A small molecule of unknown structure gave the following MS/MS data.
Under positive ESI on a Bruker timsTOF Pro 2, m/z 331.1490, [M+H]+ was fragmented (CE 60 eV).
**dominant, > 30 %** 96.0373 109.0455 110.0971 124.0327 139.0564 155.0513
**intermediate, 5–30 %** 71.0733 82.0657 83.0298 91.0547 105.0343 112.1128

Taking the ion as [M+H]+, the neutral mass is 331.1490 - 1.0073 = 330.1417 Da.
Accurate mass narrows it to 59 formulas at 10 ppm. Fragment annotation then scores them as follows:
C15H23FN2O3S +1.2 ppm, 100%
C15H21ClF2N4 -1.7 ppm, 100%
C8H20F2N8O2S +5.8 ppm, 97%
C13H20F2N6S -6.4 ppm, 100%
Coverage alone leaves C15H23FN2O3S and C15H21ClF2N4 tied. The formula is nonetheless C15H23FN2O3S (+1.2 ppm, RDBE 5).
Product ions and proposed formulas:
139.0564 C8H8FO+, loss of C7H16N2O2S
124.0327 C7H5FO+, loss of C8H19N2O2S
112.1128 C7H14N+, loss of C8H10FNO3S
110.0971 C7H12N+, loss of C8H12FNO3S
109.0455 C7H6F+, loss of C8H18N2O3S; fluorobenzyl
96.0373 C6H5F+, loss of C9H19N2O3S
91.0547 C7H7+, loss of C8H17FN2O3S
The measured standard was N-[3-(dimethylamino)cyclopentyl]-3-fluoro-4-methoxy-2-methylbenzene-1-sulfonamide (C15H23FN2O3S), SMILES COc1ccc(S(=O)(=O)NC2CCC(N(C)C)C2)c(C)c1F.
